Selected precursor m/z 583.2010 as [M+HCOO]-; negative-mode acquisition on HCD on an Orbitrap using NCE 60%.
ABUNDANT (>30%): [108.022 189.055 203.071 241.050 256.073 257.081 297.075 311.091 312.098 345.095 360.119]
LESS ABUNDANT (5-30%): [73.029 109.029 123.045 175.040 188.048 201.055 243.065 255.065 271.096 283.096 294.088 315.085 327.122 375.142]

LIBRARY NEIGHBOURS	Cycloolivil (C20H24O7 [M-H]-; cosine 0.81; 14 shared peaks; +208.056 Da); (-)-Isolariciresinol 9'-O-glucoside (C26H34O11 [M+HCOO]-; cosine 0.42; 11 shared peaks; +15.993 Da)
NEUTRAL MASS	538.2050
CANDIDATE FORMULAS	C21H31ClF4N8S (+2.0 ppm), C29H35ClF3O2P (+2.4 ppm), C18H29ClF6N8O2 (+4.0 ppm), C26H34O12 (-4.1 ppm); 232 CHNOPSFCl formulas within 5 ppm
FORMULA	C26H34O12
FRAGMENTS	360.119 C19H20O7-, 257.081 C15H13O4-, 256.073 C15H12O4-
SMILES	c1cc(OC2OC(CO)C(O)C(O)C2O)c(OC)cc1C1c2cc(O)c(OC)cc2CC(O)(CO)C1CO
NAME	(+)-Cycloolivil glucoside
